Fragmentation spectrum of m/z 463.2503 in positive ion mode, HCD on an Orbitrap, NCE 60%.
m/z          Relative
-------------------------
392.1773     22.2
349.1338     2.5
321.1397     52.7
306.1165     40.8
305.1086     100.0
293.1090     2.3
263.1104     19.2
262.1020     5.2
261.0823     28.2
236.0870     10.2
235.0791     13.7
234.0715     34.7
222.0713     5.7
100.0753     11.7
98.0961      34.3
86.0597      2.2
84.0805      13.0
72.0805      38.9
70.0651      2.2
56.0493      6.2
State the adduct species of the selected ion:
[M+H]+
Computed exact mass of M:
462.2431
Assign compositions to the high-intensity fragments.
392.1773 C23H23FN3O2+; 321.1397 C20H18FN2O+; 306.1165 C19H15FN2O+; 305.1086 C19H14FN2O+; 261.0823 C17H10FN2+; 234.0715 C16H9FN+; 98.0961 C6H12N+; 72.0805 C4H10N+
The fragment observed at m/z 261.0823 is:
C17H10FN2+
Which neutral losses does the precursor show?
C4H9N (pyrrolidine) to 392.1773
Are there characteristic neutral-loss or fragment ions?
100.0753 = methylene-morpholinium
What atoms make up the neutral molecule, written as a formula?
C27H31FN4O2
Structural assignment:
O=C(NCCN1CCCC1)c1cc(-c2ccc(CN3CCOCC3)cc2)nc2ccc(F)cc12
